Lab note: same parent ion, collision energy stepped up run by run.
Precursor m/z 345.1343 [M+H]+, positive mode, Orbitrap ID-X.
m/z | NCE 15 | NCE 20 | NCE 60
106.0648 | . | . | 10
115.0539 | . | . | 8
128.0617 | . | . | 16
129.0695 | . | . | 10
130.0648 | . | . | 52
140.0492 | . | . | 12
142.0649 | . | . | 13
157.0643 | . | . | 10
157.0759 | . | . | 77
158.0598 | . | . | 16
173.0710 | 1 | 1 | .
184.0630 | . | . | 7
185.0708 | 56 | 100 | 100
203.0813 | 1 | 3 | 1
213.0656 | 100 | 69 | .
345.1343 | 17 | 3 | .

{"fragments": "185.0708 C11H9N2O+; 158.0598 C10H8NO+; 157.0759 C10H9N2+", "formula": "C20H16N4O2", "smiles": "Cc1cccc(-c2noc(Cn3nc(-c4ccccc4)ccc3=O)n2)c1"}
